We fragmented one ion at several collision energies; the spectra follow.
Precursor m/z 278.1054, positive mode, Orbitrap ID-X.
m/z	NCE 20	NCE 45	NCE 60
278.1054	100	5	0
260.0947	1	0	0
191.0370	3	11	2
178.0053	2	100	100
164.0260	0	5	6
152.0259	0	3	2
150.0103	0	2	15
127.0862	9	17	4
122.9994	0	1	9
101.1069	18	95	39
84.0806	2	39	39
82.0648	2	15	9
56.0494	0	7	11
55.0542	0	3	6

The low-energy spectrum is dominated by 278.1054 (C14H17ClN3O+), the high-energy spectrum by 178.0053 (C9H5ClNO+).
What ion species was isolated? [M+H]+. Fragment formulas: 191.0370 C10H8ClN2+; 178.0053 C9H5ClNO+; 150.0103 C8H5ClN+; 127.0862 C6H11N2O+; 101.1069 C5H13N2+; 84.0806 C5H10N+; 82.0648 C5H8N+; 56.0494 C3H6N+. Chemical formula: C14H16ClN3O. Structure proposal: O=C(NCC1CCNC1)c1cc2cc(Cl)ccc2[nH]1.
